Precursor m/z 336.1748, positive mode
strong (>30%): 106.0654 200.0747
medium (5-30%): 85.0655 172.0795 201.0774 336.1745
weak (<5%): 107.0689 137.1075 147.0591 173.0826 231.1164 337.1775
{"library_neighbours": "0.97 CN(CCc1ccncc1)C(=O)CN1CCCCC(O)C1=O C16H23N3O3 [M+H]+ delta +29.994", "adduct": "[M+H]+", "candidate_formulas": "C12H20F3N7O (-1.8 ppm), C17H25N3O2S (+2.3 ppm), C14H23F6NO (-2.6 ppm); 37 CHNOPSFCl formulas within 10 ppm", "formula": "C17H25N3O2S", "fragments": "231.1164 C10H19N2O2S+; 200.0747 C9H14NO2S+; 172.0795 C8H14NOS+; 106.0654 C7H8N+; 85.0655 C5H9O+", "name": "3-(2,2-dimethylpropanoyl)-N-methyl-N-[2-(pyridin-4-yl)ethyl]-1,3-thiazolidine-4-carboxamide", "smiles": "CN(CCc1ccncc1)C(=O)C1CSCN1C(=O)C(C)(C)C", "instrument": "Bruker timsTOF Pro 2", "collision_energy": "20 eV", "ccs": "174.9"}
